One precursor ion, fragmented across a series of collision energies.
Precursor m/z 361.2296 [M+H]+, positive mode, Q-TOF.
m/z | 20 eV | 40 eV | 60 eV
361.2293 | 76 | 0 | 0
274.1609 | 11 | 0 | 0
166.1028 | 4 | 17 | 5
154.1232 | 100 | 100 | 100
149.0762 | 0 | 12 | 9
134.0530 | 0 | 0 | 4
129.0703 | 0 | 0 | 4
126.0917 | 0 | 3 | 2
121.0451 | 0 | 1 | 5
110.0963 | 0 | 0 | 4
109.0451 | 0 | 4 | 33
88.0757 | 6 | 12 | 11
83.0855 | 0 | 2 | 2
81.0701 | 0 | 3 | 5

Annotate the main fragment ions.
274.1609 C17H21FNO+; 166.1028 C10H13FN+; 154.1232 C9H16NO+; 149.0762 C10H10F+; 109.0451 C7H6F+; 88.0757 C4H10NO+
Molecular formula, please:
C21H29FN2O2
Top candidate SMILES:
O=C(CC1(N2CCOCC2)CCCC1)NCC1(c2cccc(F)c2)CC1
Which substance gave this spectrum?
N-{[1-(3-fluorophenyl)cyclopropyl]methyl}-2-[1-(morpholin-4-yl)cyclopentyl]acetamide
